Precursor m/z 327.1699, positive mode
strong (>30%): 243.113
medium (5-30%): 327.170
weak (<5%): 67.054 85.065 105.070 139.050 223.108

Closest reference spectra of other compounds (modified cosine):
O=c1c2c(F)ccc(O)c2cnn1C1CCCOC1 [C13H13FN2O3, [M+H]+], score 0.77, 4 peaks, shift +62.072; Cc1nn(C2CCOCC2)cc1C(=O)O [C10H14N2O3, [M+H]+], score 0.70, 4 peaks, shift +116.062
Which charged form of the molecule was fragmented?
[M+H]+
Which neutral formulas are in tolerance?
C19H22N2O3 (-1.3 ppm), C14H22F4N2O2 (+2.7 ppm), C14H31ClN2S2 (+2.8 ppm); 20 CHNOPSFCl formulas within 5 ppm
Molecular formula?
C19H22N2O3
Main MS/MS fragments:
243.113 C14H15N2O2+
Compute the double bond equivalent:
10
Structure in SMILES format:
CC(NC(=O)c1ccc(OC2CCOCC2)nc1)c1ccccc1
Common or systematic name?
6-(oxan-4-yloxy)-N-(1-phenylethyl)pyridine-3-carboxamide
Instrument:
Orbitrap ID-X
Energy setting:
NCE 15
